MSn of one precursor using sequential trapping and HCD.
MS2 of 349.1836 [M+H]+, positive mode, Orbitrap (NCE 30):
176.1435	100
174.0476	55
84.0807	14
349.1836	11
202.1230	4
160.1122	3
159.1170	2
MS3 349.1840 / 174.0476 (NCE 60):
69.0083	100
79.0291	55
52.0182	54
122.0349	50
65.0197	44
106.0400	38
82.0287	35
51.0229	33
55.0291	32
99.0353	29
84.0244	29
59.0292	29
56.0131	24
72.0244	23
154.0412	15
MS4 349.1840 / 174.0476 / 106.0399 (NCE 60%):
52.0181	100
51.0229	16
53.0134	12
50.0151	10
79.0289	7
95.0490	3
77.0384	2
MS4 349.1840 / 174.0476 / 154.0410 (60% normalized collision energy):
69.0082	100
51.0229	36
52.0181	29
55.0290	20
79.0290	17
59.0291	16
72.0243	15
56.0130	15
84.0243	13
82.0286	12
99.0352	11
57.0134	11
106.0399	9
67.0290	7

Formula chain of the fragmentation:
C18H23F2N4O+, minus C12H17N gives C6H6F2N3O+, minus CH2F2O gives C5H4N3+
C18H23F2N4O+, minus C12H17N gives C6H6F2N3O+, minus FH gives C6H5FN3O+
FORMULA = C18H22F2N4O
SMILES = Cc1ccccc1C1CCN(C(=O)Nc2ccn(CC(F)F)n2)CC1
